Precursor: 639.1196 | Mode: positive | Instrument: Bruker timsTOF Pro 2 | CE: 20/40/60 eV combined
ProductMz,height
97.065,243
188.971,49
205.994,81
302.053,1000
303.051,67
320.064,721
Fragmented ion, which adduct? [2M+H]+
Composition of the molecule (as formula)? C12H17NO5S2
Suggested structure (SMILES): CCCC(CNC(=O)c1ccc(S(C)(=O)=O)s1)C(=O)O
Can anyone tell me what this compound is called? 2-{[(5-methanesulfonylthiophen-2-yl)formamido]methyl}pentanoic acid
